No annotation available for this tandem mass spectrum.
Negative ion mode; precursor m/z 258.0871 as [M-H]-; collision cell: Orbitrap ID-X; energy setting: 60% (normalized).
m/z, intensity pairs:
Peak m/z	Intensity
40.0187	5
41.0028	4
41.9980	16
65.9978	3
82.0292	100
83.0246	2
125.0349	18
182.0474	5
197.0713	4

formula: C13H13N3O3
smiles: CC(=O)c1c(N)n(Cc2ccccc2)c(=O)[nH]c1=O
